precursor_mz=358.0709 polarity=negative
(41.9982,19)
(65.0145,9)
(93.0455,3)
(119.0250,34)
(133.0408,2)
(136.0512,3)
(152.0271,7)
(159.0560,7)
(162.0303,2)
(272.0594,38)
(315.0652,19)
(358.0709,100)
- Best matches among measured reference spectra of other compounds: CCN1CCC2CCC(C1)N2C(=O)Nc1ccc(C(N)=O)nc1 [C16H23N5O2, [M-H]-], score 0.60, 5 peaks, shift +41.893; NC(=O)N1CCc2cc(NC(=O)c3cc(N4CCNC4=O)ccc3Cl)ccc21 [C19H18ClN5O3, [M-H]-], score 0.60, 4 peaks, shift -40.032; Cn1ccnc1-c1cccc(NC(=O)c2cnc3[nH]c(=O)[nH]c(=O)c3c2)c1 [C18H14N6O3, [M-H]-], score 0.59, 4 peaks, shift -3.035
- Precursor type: [M-H]-
- Formula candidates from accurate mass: C16H14ClN5O3 (-0.9 ppm), C17H14F5NS (+4.1 ppm), C9H10F5N7O3 (+4.6 ppm); 56 CHNOPSFCl formulas within 5 ppm
- Molecular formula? C16H14ClN5O3
- Detected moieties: amide, urea, benzene ring, pyridine, aryl chloride
- Structure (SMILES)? NC(=O)c1ccc(NC(=O)c2ccc(Cl)c(N3CCNC3=O)c2)cn1
- Which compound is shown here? 5-[4-chloro-3-(2-oxoimidazolidin-1-yl)benzamido]pyridine-2-carboxamide
- Instrument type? Orbitrap ID-X, MSn scans merged into one pseudo-MS2
- Which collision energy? merged NCE 20/40/45/60
